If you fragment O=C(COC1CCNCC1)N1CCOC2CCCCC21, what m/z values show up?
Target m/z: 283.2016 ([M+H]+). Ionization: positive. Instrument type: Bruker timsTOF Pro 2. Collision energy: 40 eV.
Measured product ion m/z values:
200.1281 27 C10H18NO3+
142.1233 31 C8H16NO+
103.0383 2
102.0545 11 C4H8NO2+
84.0807 100 C5H10N+
82.0652 3 C5H8N+
81.0702 2 C6H9+
67.0546 2 C5H7+
